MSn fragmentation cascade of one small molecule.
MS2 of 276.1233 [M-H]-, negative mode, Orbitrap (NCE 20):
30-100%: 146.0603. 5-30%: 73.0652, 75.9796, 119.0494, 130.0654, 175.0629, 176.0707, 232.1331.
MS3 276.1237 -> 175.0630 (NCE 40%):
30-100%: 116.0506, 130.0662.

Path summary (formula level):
C15H18NO4- -(C5H9O2)-> C10H9NO2-
{"formula": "C15H19NO4", "smiles": "CC(C)(C)OC(=O)N1CCc2ccccc2C1C(=O)O"}
